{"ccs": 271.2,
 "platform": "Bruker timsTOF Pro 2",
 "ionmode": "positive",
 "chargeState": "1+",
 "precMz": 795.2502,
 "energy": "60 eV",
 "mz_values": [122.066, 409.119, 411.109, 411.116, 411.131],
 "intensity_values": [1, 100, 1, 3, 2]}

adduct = [2M+Na]+
formula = C20H22N2O4S
fragments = 409.119 C20H22N2NaO4S+
rdbe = 11
